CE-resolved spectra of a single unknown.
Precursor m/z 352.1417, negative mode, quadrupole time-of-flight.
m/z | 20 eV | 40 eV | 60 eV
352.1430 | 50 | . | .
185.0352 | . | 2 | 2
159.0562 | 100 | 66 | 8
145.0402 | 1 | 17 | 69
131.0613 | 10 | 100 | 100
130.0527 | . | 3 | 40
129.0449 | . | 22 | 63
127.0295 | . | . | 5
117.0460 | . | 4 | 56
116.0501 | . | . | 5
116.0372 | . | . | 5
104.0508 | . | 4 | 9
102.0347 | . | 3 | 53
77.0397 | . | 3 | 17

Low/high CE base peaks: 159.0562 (C9H7N2O-) / 131.0613 (C8H7N2-).
adduct	[M-H]-
fragments	159.0562 C9H7N2O-; 145.0402 C8H5N2O-; 131.0613 C8H7N2-; 129.0449 C8H5N2-; 117.0460 C7H5N2-; 102.0347 C7H4N-
formula	C18H19N5O3
smiles	Cn1nccc1C1OCCC1NC(=O)Cn1c(=O)cnc2ccccc21
